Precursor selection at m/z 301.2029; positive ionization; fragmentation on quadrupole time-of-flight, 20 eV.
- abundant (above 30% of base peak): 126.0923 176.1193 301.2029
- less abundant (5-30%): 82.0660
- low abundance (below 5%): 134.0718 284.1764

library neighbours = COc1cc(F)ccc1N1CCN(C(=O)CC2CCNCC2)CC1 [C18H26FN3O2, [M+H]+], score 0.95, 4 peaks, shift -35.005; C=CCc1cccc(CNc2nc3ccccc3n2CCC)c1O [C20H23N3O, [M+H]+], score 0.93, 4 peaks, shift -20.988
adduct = [M+H]+
neutral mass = 300.1950
formula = C17H24N4O
fragments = 176.1193 C10H14N3+; 126.0923 C7H12NO+; 82.0660 C5H8N+
smiles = c12cc(NC(=O)CC3CCNCC3)ccc1nn(C(C)C)c2
